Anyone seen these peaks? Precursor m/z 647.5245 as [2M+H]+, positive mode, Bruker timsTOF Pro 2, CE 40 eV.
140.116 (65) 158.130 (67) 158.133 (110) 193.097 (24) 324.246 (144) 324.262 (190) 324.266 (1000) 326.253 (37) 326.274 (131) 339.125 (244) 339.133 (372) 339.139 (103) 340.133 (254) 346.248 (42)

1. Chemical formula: C18H33N3O2
2. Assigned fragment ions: 324.266 C18H34N3O2+, 158.130 C7H16N3O+
3. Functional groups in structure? amide; tertiary amine
4. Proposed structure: CC(C)(C)C1CCC(C(=O)N2CCCN(CC(N)=O)CC2)CC1
